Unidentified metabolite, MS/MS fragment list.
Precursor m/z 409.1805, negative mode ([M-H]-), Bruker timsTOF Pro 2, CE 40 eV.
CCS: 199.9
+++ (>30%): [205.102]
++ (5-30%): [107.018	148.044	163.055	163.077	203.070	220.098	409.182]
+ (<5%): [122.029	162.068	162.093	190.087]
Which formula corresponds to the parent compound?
C20H30N2O5S
Structure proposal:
CCCS(=O)(=O)NC1CCN(C(=O)COc2cccc3c2OC(C)(C)C3)CC1
